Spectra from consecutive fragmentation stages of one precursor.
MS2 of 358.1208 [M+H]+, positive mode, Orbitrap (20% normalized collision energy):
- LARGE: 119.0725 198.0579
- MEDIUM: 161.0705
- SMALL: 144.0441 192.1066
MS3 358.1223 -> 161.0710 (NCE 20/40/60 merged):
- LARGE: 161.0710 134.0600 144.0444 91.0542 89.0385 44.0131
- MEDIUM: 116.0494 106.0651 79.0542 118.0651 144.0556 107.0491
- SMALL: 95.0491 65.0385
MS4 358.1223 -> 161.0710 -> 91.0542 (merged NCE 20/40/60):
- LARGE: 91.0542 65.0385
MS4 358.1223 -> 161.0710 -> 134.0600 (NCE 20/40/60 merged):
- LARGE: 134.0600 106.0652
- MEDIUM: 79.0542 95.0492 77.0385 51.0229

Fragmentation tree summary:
C18H20N3O3S+ -(C9H11NO2S)-> C9H9N2O+ -(C2H2N2O)-> C7H7+
C18H20N3O3S+ -(C9H11NO2S)-> C9H9N2O+ -(CHN)-> C8H8NO+
{"formula": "C18H19N3O3S", "smiles": "CC(NC(=O)c1cccc(CC#N)c1)c1ccccc1NS(C)(=O)=O"}
